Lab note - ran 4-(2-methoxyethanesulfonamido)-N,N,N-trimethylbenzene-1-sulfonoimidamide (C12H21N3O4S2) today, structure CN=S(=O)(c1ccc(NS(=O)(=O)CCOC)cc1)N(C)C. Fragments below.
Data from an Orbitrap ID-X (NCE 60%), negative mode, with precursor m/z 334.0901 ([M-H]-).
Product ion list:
strong (>30%): 181.0195 [C8H7NO2S-] 122.0242 123.0115 [C3H7O3S-] 63.9619 [O2S-] 107.0371 119.0608 213.0458 [C9H11NO3S-] 90.0344 [C6H4N-] 104.0375 106.0293 91.0422 [C6H5N-]
medium (5-30%): 153.9960 [C6H4NO2S-] 94.0293 138.0012 [C6H4NOS-] 78.0344 64.9697 [HO2S-]
